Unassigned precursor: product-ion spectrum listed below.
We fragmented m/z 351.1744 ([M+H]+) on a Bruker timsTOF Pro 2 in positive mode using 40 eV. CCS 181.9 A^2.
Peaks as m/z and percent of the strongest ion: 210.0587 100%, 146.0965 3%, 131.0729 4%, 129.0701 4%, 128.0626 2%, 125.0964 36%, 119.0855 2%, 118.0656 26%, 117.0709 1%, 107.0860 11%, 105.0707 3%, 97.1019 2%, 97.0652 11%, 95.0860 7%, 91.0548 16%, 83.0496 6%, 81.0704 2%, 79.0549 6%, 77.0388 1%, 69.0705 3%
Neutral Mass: 350.1664
Precursor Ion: C18H27N2O3S+
Fragments: 210.0587 C10H12NO2S+; 125.0964 C8H13O+; 118.0656 C8H8N+
Diagnostic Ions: 91.0548 = benzyl/tropylium
Formula: C18H26N2O3S
Rdbe: 7
Groups: secondary amine; aniline nitrogen; sulfonamide; benzene ring
Smiles: c1cc(CNC2C3CCOC3C2(C)C)cc(N2CCCS2(=O)=O)c1
